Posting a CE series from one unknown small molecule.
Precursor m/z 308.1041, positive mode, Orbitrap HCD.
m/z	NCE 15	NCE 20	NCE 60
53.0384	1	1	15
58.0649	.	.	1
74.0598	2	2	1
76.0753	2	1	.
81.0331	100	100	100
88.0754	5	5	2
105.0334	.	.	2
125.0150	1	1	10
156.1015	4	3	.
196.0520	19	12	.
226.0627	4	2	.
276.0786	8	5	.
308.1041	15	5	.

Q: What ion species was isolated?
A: [M+H]+
Q: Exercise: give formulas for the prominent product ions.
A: 196.0520 C10H11ClNO+; 125.0150 C7H6Cl+; 81.0331 C5H5O+; 53.0384 C4H5+
Q: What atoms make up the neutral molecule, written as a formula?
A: C16H18ClNO3
Q: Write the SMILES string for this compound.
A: c1cccc(CC(=O)N(CCOC)Cc2ccoc2)c1Cl
